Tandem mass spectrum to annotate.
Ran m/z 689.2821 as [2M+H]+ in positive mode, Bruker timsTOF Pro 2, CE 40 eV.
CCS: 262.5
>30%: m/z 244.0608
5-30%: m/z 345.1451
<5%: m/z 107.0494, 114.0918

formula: C18H20N2O5
groups: carboxylic acid; amide; benzene ring; furan
smiles: CC(=O)N(Cc1ccc(NC(=O)c2cc(C(=O)O)co2)cc1)C(C)C
